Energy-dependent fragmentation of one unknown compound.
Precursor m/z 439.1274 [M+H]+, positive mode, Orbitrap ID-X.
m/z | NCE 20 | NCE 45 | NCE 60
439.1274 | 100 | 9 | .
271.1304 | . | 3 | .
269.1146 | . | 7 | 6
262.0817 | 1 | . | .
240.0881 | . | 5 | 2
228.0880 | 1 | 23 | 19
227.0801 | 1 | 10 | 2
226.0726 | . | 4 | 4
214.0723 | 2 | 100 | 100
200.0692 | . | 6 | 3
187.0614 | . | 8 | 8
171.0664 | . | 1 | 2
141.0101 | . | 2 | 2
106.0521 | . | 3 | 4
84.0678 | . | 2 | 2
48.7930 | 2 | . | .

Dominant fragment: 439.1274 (C21H20ClN6O3+) at low energy, 214.0723 (C10H8N5O+) at high energy.
Q: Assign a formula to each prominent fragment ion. 228.0880 C11H10N5O+, 214.0723 C10H8N5O+
Which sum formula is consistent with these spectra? C21H19ClN6O3
Q: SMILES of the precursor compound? O=C(COc1ccc(Cl)cc1)N1CCN(c2ccc3nnc(-c4ccco4)n3n2)CC1
